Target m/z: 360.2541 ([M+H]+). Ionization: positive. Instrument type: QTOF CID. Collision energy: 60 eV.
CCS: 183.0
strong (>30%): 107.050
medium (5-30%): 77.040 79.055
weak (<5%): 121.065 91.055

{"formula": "C22H33NO3", "smiles": "CC1(O)CCOCC1C1CCCN1Cc1ccccc1OC1CCCC1"}
